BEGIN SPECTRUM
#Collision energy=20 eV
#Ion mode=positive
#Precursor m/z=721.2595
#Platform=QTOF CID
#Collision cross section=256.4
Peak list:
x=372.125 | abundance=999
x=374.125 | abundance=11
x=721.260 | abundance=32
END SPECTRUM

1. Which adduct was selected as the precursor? [2M+Na]+
2. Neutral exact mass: 349.1348
3. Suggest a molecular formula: C18H23NO4S
4. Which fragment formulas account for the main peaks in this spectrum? 372.125 C18H23NNaO4S+
